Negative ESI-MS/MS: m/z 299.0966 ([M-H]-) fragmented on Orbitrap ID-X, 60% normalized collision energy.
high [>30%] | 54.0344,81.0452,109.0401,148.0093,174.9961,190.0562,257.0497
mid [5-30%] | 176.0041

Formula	C15H16N4OS
Smiles	CC1CCc2c(sc(NC(=O)c3ccn(C)n3)c2C#N)C1
